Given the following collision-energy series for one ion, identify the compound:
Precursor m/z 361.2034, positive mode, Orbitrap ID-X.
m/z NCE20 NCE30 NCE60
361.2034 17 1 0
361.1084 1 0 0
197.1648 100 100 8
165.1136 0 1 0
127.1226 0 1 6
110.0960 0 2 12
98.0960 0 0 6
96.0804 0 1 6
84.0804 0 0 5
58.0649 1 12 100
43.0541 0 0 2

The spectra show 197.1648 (C11H21N2O+) as the strongest signal at low energy, with 58.0649 (C3H8N+) taking its place at high energy.
Which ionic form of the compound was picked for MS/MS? [M+H]+. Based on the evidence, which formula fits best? C19H25FN4O2. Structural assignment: CC(C)C(=O)NCC1CCCN(Cc2nc(-c3ccc(F)cc3)no2)C1.
